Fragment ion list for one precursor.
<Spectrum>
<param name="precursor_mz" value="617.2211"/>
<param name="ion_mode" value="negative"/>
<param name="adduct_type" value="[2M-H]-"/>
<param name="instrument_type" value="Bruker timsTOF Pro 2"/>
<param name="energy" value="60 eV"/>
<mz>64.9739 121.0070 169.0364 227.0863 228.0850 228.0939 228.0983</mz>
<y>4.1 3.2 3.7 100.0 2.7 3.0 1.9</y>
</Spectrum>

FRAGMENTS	121.0070 C2H5N2O2S-
FORMULA	C14H19N3O3S
SMILES	C#CCNC(=O)NCCNS(=O)(=O)c1cc(C)ccc1C
